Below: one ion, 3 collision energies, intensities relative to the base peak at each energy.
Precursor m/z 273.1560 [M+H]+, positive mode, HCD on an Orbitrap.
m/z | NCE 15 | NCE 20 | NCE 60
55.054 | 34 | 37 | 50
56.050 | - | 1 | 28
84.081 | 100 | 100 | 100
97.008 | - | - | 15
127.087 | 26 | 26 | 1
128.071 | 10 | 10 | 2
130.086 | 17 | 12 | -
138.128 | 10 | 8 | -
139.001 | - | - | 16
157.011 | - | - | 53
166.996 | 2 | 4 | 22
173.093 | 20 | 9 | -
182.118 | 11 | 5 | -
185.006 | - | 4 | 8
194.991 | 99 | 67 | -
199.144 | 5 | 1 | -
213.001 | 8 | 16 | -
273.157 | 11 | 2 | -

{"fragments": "182.118 C10H16NO2+, 173.093 C7H13N2O3+, 130.086 C6H12NO2+, 128.071 C6H10NO2+, 127.087 C6H11N2O+, 84.081 C5H10N+, 56.050 C3H6N+, 55.054 C4H7+", "formula": "C11H20N4O4", "smiles": "CC1(CCOC(=O)NCCCCC(N)C(=O)O)N=N1"}
